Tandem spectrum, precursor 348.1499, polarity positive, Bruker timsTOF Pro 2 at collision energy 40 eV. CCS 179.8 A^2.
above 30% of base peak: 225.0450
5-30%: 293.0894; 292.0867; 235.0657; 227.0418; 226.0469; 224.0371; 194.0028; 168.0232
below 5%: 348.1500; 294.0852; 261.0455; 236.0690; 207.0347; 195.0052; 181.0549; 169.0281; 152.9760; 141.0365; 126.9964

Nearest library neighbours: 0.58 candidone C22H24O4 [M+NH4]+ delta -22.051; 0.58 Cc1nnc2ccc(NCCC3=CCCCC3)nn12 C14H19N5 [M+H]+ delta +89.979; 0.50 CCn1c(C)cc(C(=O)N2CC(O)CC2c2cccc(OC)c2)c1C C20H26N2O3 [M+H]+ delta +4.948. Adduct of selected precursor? [M+H]+. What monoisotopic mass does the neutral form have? 347.1416. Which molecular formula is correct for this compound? C16H21N5O2S. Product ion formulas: 292.0867 C12H14N5O2S+, 235.0657 C10H11N4OS+. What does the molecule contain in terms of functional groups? nitrile; thioether; pyrimidine. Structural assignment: Cc1nc(SCCCC#N)c2c(=O)n(C)c(=O)n(CC(C)C)c2n1.
